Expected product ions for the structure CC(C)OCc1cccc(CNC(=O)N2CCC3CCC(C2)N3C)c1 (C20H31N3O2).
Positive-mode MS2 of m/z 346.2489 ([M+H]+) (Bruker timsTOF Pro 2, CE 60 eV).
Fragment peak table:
- >30%: 164.028
- 5-30%: 77.039 [C6H5+] 79.054 [C6H7+] 81.070 [C6H9+] 82.065 [C5H8N+] 96.081 [C6H10N+] 98.096 [C6H12N+] 99.056 [C4H7N2O+] 105.070 [C8H9+] 111.056 [C5H7N2O+] 113.071 [C5H9N2O+] 125.071 166.030 167.119 [C9H15N2O+]
Collision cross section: 178.9
